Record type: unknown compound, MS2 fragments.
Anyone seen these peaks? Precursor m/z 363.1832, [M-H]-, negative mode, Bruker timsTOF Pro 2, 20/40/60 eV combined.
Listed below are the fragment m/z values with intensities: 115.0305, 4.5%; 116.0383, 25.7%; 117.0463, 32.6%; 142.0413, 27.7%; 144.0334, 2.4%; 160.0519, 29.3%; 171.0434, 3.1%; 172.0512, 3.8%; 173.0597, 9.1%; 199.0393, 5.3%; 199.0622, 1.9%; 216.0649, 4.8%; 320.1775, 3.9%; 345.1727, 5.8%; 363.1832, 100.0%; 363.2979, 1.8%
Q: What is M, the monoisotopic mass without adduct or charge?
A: 364.1899
Q: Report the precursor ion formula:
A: C21H23N4O2-
Q: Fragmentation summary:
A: 160.0519 C8H6N3O-; 142.0413 C8H4N3-; 117.0463 C7H5N2-
Q: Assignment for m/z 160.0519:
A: C8H6N3O-
Q: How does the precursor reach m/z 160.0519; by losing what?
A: C13H17NO
Q: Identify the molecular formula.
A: C21H24N4O2
Q: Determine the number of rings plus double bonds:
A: 12
Q: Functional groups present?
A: amide, benzene ring, pyridine
Q: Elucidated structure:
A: CCCc1ccc(C(C)N(CC(N)=O)C(=O)c2ccc3cc[nH]c3n2)cc1
